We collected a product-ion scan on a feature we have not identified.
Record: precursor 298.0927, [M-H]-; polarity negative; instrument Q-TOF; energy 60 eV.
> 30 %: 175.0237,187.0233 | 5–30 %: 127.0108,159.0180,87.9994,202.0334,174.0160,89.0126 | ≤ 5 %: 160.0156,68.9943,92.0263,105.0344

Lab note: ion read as [M-H]-, so M = 298.0927 + 1.0073 = 299.1000 Da.
10 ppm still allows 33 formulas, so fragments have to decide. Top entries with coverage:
C12H12F3N5O +1.9 ppm, 100%
C14H18FNO3S +2.8 ppm, 98%
C10H17N7S2 +4.3 ppm, 97%
C8H19FN5O2PS +6.2 ppm, 96%
C14H18FNO3S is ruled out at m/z 68.9943, a fragment that C12H12F3N5O explains as CF3-.
Best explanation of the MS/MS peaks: C12H12F3N5O (+1.9 ppm, RDBE 8).
So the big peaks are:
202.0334 C6H3F3N5-, loss of C6H8O
187.0233 C6H2F3N4-, loss of C6H9NO
68.9943 CF3-, loss of C11H11N5O
Parts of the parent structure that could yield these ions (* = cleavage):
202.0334 *Nc1ccc2nnc(C(F)(F)F)n2n1
187.0233 *c1ccc2nnc(C(F)(F)F)n2n1
68.9943 *C(F)(F)F
Final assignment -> [(1R,4S)-4-{[3-(trifluoromethyl)-[1,2,4]triazolo[4,3-b]pyridazin-6-yl]amino}cyclopent-2-en-1-yl]methanol, C12H12F3N5O, OCC1C=CC(Nc2ccc3nnc(C(F)(F)F)n3n2)C1
